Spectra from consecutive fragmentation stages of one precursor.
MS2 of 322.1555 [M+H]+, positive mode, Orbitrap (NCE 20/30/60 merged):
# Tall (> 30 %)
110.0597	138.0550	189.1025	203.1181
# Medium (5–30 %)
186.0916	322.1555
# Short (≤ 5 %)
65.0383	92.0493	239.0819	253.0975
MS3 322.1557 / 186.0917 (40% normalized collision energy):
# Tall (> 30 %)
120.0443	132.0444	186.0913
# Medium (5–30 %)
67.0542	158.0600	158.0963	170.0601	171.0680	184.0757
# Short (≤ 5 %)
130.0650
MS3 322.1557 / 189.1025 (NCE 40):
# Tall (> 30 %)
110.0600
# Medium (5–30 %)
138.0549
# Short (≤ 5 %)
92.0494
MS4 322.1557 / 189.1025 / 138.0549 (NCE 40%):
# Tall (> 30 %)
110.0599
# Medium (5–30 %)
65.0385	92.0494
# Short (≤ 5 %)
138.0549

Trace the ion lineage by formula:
C19H20N3O2+, minus C7H8N2O gives C12H12NO+
C19H20N3O2+, minus C8H7NO gives C11H13N2O+
{"formula": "C19H19N3O2", "smiles": "Cc1ccc(C(=O)N2CCCCC2c2nc3ccccc3o2)nc1", "name": "2-[1-(5-methylpyridine-2-carbonyl)piperidin-2-yl]-1,3-benzoxazole"}
